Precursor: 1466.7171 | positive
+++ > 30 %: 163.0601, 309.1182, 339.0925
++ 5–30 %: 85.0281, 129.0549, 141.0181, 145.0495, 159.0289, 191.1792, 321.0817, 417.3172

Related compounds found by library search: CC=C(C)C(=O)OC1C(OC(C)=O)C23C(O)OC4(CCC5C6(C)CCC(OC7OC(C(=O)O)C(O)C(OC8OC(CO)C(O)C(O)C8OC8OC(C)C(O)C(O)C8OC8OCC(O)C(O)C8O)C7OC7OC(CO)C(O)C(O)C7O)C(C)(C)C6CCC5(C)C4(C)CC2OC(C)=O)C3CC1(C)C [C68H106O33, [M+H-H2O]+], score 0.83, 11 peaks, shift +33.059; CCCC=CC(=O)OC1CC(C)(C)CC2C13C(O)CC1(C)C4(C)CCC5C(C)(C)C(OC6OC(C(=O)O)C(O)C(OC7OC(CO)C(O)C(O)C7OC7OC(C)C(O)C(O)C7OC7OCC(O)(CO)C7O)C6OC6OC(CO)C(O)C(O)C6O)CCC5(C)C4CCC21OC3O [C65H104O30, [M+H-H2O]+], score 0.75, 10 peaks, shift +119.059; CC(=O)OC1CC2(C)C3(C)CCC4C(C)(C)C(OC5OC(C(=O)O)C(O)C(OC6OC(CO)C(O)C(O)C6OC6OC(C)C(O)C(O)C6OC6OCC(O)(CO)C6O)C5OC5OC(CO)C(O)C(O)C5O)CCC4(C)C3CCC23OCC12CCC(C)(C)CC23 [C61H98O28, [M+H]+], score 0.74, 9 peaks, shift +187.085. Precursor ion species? [M+NH4]+. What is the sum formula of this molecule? C69H108O32. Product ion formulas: 309.1182 C12H21O9+, 163.0601 C6H11O5+, 145.0495 C6H9O4+, 129.0549 C6H9O3+, 85.0281 C4H5O2+. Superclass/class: Lipids and lipid-like molecules > Prenol lipids > Terpene glycosides. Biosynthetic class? Terpenoids > Triterpenoids > Oleanane triterpenoids. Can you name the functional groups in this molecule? carboxylic acid, ester, alcohol, glycoside. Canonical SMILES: CC=C(C)C(=O)OC1C(OC(=O)C(C)=CC)C23C(O)CC4(C)C5(C)CCC6C(C)(C)C(OC7OC(C(=O)O)C(O)C(OC8OC(CO)C(O)C(O)C8OC8OC(C)C(O)C(O)C8OC8OCC(O)C(O)C8O)C7OC7OC(CO)C(O)C(O)C7O)CCC6(C)C5CCC4(OC2O)C3CC1(C)C. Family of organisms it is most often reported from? Primulaceae. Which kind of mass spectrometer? Orbitrap ID-X. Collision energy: NCE 20.
